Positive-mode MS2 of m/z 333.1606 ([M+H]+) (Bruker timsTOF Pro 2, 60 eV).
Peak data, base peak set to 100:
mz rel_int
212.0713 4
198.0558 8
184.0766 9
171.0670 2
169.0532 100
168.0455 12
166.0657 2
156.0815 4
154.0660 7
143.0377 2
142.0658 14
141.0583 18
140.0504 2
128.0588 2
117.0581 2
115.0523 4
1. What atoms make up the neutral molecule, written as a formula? C21H20N2O2
2. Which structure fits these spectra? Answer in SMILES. COc1ccc(C(=O)Nc2cc(C)cc(C)c2)cc1-c1ccccn1
